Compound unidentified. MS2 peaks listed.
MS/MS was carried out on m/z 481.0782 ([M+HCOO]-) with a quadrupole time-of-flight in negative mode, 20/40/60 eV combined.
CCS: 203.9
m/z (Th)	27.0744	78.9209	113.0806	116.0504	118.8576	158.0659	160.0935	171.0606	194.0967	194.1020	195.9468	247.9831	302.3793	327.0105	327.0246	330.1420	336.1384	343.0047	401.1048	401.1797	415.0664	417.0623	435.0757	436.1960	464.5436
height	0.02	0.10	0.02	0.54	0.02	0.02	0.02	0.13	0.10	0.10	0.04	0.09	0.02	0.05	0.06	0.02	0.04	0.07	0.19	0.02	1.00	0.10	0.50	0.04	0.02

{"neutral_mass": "436.0798", "precursor_ion": "C21H23BrFN2O5-", "neutral_losses": "CH2O2 (formic acid from the adduct) to 435.0757", "formula": "C20H22BrFN2O3", "rdbe": "10", "smiles": "COc1ccc(CNC(=O)C(c2ccccc2F)N2CCOCC2)cc1Br"}
